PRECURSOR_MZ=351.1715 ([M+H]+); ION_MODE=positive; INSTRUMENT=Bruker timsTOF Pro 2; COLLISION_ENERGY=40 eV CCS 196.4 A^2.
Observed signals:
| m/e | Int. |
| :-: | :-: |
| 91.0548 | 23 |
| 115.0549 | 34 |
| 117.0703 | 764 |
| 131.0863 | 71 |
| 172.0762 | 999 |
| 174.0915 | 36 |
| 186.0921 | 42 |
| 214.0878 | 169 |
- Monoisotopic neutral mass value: 350.1630
- Assign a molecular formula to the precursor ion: C21H23N2O3+
- Main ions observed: 214.0878 C13H12NO2+, 186.0921 C12H12NO+, 172.0762 C11H10NO+
- Fragment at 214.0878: C13H12NO2+
- How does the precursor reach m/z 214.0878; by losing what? C8H11NO
- Any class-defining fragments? 91.0548 = benzyl/tropylium
- Identify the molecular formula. C21H22N2O3
- Rings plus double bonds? 12
- Functional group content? amide, methoxy, benzene ring
- Structure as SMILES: COCc1ccc(NC(=O)CCc2ncc(-c3ccc(C)cc3)o2)cc1
